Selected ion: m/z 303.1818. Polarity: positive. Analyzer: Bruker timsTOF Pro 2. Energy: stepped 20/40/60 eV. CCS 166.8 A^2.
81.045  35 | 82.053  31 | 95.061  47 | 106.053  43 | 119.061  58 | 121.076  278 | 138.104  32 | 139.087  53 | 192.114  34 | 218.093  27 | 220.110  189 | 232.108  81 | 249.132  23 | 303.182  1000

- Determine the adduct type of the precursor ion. [M+H]+
- Mass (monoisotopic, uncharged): 302.1743
- Which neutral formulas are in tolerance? C8H24ClFN8O (-0.1 ppm), C16H22N4O2 (+0.8 ppm), C9H22N10S (-1.5 ppm), C15H27ClN2O2 (-5.2 ppm), C14H21F3N4 (+8.9 ppm); 17 CHNOPSFCl formulas within 10 ppm
- Composition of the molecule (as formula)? C16H22N4O2
- Main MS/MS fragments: 232.108 C12H14N3O2+, 220.110 C11H14N3O2+, 139.087 C7H11N2O+, 121.076 C7H9N2+, 119.061 C7H7N2+
- What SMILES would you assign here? O=C(NC1CCc2nccn2C1)C1CC(=O)N(CC2CC2)C1
